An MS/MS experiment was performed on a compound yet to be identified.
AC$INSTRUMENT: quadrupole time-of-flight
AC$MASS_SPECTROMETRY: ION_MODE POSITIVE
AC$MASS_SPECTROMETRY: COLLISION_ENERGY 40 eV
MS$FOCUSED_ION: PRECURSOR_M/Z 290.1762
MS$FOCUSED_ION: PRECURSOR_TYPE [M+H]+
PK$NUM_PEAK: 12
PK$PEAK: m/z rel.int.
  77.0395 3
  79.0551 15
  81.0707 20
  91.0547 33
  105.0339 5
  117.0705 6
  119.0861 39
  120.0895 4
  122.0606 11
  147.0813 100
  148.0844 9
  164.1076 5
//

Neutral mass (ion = [M+H]+): 290.1762 - 1.0073 = 289.1689 Da.
12 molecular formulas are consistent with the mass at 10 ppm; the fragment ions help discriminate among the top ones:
C10H23N7OS +1.5 ppm, 49%
C17H23NO3 +3.9 ppm, 94%
C11H24N5O2P +7.5 ppm, 52%
C10H20FN7O2 +9.2 ppm, 51%
The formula C17H23NO3 best accounts for the observed fragments, at +3.9 ppm and RDBE 7.
Diagnostic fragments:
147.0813 C10H11O+, loss of C7H13NO2
122.0606 C7H8NO+, loss of C10H16O2
119.0861 C9H11+, loss of C8H13NO3
117.0705 C9H9+, loss of C8H15NO3
91.0547 C7H7+, loss of C10H17NO3; benzyl/tropylium
81.0707 C6H9+, loss of C11H15NO3
79.0551 C6H7+, loss of C11H17NO3
Putative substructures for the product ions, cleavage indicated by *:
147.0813 *C(=O)c1cccc(C(C)C)c1
119.0861 *c1cccc(C(C)C)c1
117.0705 *c1cccc(C(C)C)c1
81.0707 *C1CCC(*)CC1
The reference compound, CC(C)c1cccc(C(=O)NC2CCC(C(=O)O)CC2)c1, has the formula C17H23NO3.
